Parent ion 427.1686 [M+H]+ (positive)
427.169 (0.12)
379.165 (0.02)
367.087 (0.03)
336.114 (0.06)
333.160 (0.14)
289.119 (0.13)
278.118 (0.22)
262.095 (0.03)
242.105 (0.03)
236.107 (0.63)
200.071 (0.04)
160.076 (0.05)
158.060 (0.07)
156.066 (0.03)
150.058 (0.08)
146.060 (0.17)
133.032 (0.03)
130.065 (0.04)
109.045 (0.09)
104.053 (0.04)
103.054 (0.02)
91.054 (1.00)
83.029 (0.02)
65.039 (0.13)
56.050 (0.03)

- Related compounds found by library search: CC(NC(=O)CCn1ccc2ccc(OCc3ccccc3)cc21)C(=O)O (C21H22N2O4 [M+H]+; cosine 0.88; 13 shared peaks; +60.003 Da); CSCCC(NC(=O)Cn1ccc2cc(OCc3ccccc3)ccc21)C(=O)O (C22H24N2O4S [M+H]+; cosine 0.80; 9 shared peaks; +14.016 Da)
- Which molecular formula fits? C23H26N2O4S
- Fragmentation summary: 278.118 C18H16NO2+; 236.107 C16H14NO+; 91.054 C7H7+
- Compound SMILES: CSCCC(NC(=O)CCn1ccc2ccc(OCc3ccccc3)cc21)C(=O)O
- Instrument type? Orbitrap ID-X, MSn scans merged into one pseudo-MS2
- CE: NCE 20/30/40/60 merged
